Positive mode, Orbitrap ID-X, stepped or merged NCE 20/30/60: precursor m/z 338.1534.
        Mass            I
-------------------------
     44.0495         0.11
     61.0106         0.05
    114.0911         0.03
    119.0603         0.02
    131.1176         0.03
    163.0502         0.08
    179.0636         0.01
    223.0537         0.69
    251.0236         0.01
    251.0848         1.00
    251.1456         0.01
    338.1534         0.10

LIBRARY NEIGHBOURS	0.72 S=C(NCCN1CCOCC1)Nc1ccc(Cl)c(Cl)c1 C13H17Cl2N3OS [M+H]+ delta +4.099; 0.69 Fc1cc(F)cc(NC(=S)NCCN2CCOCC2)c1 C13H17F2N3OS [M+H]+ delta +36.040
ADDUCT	[M+H]+
NEUTRAL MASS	337.1460
FORMULA	C16H23N3O3S
FRAGMENTS	251.0848 C12H15N2O2S+, 223.0537 C10H11N2O2S+, 44.0495 C2H6N+
RDBE	7
GROUPS	ester; tertiary amine; aniline nitrogen; benzene ring; morpholine
SMILES	CCOC(=O)c1ccc(NC(=S)NCCN2CCOCC2)cc1
NAME	ethyl 4-({[2-(morpholin-4-yl)ethyl]carbamothioyl}amino)benzoate
